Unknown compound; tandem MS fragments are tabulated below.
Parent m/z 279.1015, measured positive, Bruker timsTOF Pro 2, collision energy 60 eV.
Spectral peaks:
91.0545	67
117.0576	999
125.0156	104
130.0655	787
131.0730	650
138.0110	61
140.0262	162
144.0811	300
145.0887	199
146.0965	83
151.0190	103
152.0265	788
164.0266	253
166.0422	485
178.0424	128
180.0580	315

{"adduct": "[M+H]+", "precursor_ion": "C13H16ClN4O+", "diagnostic_ions": "125.0156 = chlorobenzyl", "formula": "C13H15ClN4O", "groups": "aniline nitrogen, benzene ring, aryl chloride", "smiles": "O=c1nc(CN2CCCCc3c(Cl)cccc32)[nH][nH]1"}
